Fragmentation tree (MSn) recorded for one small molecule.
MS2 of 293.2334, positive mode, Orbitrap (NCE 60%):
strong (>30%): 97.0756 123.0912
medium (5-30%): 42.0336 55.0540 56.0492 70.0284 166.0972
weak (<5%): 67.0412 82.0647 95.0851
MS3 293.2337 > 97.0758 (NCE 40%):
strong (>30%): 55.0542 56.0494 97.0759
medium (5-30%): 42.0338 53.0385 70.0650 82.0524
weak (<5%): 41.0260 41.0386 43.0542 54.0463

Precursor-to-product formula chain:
C16H29N4O+ -(C11H20N2O)-> C5H9N2+
adduct	[M+H]+
formula	C16H28N4O
smiles	Cc1c(C(C)NC(=O)N(C)CC2CCCCC2)cnn1C
